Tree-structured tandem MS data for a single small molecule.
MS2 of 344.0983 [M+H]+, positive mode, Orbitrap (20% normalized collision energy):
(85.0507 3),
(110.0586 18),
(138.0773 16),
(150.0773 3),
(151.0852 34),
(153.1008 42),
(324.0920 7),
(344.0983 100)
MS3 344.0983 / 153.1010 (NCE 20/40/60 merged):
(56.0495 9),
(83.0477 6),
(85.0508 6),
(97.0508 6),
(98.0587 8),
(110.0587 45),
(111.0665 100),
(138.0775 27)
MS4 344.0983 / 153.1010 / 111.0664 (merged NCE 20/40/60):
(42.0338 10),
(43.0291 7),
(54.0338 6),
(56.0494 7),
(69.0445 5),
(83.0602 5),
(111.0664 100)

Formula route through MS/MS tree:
C13H16F2N5O2S+, minus C7H5F2O2S gives C6H11N5+, minus C2H4N gives C4H7N4+
Formula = C13H15F2N5O2S
Smiles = O=S(=O)(c1cccc(C(F)F)c1)N1CCN(c2ncn[nH]2)CC1
